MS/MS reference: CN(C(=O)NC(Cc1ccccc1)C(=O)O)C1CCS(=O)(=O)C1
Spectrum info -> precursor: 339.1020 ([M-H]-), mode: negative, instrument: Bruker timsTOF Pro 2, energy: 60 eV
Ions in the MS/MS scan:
**below 5%** 112.028	118.066	119.050
**5-30%** 72.009	164.072
**above 30% of base peak** 91.055	103.055	147.044
